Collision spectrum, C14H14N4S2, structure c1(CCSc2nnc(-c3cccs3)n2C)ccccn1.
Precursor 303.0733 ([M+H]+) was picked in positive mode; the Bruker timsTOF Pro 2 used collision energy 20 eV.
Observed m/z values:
strong (>30%): 106.0653 198.0159
medium (5-30%): 303.0735
weak (<5%): 200.0118
